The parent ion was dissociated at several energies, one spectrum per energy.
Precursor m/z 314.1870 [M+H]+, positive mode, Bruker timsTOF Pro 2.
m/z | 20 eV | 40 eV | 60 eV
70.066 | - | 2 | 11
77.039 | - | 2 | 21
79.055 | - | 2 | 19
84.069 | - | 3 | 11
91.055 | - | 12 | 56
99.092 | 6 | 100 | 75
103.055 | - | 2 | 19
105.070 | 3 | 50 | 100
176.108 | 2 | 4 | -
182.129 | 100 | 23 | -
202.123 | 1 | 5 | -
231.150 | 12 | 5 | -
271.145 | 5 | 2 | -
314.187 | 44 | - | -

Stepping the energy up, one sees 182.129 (C9H16N3O+) lose its lead to 105.070 (C8H9+).
FORMULA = C18H23N3O2
SMILES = Cc1cc(CN2CCN(C(=O)CCc3ccccc3)CC2)no1
NAME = 1-{4-[(5-methyl-1,2-oxazol-3-yl)methyl]piperazin-1-yl}-3-phenylpropan-1-one
